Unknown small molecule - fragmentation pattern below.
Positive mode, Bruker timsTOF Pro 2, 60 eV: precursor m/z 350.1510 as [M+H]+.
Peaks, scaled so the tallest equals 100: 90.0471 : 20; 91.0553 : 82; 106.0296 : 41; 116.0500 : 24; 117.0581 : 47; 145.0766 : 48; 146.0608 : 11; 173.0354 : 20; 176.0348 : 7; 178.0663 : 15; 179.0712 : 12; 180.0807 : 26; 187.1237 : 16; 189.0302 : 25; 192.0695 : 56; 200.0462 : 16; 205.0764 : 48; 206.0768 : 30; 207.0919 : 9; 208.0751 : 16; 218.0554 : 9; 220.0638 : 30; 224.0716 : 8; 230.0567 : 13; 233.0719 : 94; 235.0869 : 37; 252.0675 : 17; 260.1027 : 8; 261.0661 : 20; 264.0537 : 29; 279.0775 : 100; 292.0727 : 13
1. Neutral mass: 349.1426
2. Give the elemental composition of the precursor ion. C20H20N3O3+
3. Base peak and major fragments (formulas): 279.0775 C16H11N2O3+, 235.0869 C15H11N2O+, 233.0719 C15H9N2O+, 205.0764 C14H9N2+, 91.0553 C7H7+
4. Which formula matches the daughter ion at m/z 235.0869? C15H11N2O+
5. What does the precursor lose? C4H9N (pyrrolidine) to 279.0775
6. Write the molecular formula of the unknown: C20H19N3O3
7. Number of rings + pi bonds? 13
8. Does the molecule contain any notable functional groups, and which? carboxylic acid, aniline nitrogen, benzene ring, pyrrolidine, pyrimidine
9. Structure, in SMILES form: n1(-c2cccc(C)c2)c(N2CCCC2)nc2cc(C(=O)O)ccc2c1=O
